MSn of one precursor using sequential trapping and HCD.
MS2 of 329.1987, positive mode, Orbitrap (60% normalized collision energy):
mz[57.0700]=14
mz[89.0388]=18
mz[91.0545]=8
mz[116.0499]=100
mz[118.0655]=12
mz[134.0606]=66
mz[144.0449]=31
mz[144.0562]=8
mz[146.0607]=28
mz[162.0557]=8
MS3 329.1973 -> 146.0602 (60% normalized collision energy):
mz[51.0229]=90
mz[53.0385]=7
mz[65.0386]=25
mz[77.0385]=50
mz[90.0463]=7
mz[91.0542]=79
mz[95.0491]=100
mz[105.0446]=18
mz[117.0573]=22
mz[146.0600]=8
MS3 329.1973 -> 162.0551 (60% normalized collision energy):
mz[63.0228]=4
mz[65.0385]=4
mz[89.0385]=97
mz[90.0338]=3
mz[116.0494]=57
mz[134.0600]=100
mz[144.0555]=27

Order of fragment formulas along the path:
C18H25N4O2+ -(C9H17N3O)-> C9H8NO+
So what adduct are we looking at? [M+H]+. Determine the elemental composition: C18H24N4O2. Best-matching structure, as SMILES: CC(C)COC1CCN(C(=O)c2ccccc2-n2ccnn2)CC1.
